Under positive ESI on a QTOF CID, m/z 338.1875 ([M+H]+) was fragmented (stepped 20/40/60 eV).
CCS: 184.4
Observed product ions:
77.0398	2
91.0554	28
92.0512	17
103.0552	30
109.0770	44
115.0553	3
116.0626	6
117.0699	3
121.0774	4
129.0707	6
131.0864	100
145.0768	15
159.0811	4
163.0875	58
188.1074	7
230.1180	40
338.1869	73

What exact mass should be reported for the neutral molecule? 337.1790. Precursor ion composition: C20H24N3O2+. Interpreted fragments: 230.1180 C14H16NO2+; 163.0875 C9H11N2O+; 131.0864 C10H11+; 109.0770 C6H9N2+; 103.0552 C8H7+. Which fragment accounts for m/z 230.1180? C14H16NO2+. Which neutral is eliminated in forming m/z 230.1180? C6H8N2. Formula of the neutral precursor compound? C20H23N3O2. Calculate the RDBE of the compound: 11. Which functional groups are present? amide; benzene ring; pyridine. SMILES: Cc1cccc(NC(=O)CCNC(=O)C2(c3ccccc3)CCC2)n1.
